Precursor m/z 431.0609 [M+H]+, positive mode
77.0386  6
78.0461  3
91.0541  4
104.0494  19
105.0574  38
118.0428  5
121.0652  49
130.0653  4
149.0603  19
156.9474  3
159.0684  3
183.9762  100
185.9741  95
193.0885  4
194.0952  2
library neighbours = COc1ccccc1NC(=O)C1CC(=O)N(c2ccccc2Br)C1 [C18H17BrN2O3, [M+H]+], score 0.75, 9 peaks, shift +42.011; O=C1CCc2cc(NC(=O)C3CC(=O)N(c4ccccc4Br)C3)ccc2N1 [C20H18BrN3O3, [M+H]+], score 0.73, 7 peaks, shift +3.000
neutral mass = 430.0528
formula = C20H19BrN2O4
fragments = 183.9762 C7H7BrN+; 121.0652 C8H9O+; 105.0574 C7H7N+
diagnostic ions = 91.0541 = benzyl/tropylium, 77.0386 = phenyl
smiles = COC(=O)c1ccc(CNC(=O)C2CC(=O)N(c3ccc(Br)cc3)C2)cc1
instrument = Bruker timsTOF Pro 2
collision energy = 60 eV
ccs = 189.9
